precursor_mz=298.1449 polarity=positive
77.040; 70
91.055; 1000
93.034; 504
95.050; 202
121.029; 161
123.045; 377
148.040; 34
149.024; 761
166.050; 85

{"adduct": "[M+H]+", "formula": "C18H19NO3", "precursor_ion": "C18H20NO3+", "groups": "amide, benzene ring", "smiles": "CC(CCc1ccccc1)NC(=O)c1ccc2c(c1)OCO2", "name": "N-(4-phenylbutan-2-yl)-1,3-dioxaindane-5-carboxamide", "instrument": "Bruker timsTOF Pro 2", "collision_energy": "40 eV", "ccs": "165.8"}
